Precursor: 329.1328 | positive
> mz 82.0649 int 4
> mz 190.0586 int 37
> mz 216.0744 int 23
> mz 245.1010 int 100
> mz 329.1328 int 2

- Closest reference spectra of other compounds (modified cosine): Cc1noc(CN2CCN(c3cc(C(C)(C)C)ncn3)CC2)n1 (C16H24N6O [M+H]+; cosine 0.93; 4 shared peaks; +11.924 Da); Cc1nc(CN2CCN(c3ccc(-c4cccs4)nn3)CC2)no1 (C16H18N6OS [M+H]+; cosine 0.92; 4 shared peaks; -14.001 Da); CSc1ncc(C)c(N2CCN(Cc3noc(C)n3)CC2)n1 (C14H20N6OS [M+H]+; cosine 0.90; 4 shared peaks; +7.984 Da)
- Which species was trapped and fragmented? [M+H]+
- Which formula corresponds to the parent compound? C13H15F3N6O
- Give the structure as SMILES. Cc1nnc(CN2CCN(c3ccc(C(F)(F)F)nn3)CC2)o1
- Instrument: Orbitrap ID-X
- Which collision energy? 30% (normalized)
